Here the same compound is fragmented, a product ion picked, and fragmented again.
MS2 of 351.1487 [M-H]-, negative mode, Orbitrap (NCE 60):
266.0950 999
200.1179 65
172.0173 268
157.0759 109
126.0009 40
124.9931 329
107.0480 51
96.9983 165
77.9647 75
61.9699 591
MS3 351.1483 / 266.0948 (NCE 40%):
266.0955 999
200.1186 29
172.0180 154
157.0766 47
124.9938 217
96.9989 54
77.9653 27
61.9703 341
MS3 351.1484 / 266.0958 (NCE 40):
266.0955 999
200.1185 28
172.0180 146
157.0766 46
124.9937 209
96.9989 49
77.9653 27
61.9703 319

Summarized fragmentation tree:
C16H23N4O3S-, minus C4H7NO gives C12H16N3O2S-
FORMULA: C16H24N4O3S
CLASS: Monoterpenoids
SMILES: CC(C)NC(=O)NS(=O)(=O)c1cnccc1NC1CC2CCC1C2
